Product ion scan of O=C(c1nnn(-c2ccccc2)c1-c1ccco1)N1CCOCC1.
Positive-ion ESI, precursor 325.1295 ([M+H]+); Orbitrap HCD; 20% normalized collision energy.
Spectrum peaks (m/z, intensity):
70.0285|39 C3H4NO+, 114.0547|66 C5H8NO2+, 184.0756|35, 204.0654|27, 210.0549|60, 212.0705|100, 269.1285|29, 297.1236|75
